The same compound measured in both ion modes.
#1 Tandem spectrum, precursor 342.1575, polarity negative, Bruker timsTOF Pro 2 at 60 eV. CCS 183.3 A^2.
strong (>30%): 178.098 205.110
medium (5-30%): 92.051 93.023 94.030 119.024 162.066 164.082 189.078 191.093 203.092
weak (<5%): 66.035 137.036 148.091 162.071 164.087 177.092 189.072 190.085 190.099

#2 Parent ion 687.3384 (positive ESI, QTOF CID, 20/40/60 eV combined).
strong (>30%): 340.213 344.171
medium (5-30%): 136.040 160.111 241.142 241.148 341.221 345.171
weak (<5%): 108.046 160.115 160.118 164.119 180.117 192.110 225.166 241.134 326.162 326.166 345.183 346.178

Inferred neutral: 343.1648 from 342.1575 as [M-H]-; 343.1656 from 687.3384 as [2M+H]+
- MolecularFormula: C17H21N5O3
- Fragment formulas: from the [M-H]- precursor, 205.110 C10H13N4O-, 178.098 C9H12N3O-, 164.082 C8H10N3O-, 119.024 C6H3N2O-, 94.030 C5H4NO-
- Deduced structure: COc1cccnc1C(=O)N1CCC(c2cc(O)nc(N(C)C)n2)C1
